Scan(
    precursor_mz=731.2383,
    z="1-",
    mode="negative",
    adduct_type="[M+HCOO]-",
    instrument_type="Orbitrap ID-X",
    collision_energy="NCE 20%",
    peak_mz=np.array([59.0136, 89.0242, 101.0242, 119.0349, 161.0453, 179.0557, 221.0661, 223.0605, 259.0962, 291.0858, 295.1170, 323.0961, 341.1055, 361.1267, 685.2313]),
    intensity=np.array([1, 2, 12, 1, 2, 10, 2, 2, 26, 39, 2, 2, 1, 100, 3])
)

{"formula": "C31H42O17", "precursor_ion": "C32H43O19-", "name": "Excelside b", "smiles": "CC=C1C(OC2OC(COC3OC(CO)C(O)C(O)C3O)C(O)C(O)C2O)OC=C(C(=O)OC)C1CC(=O)OCCc1ccc(O)cc1", "main_family": "Oleaceae"}
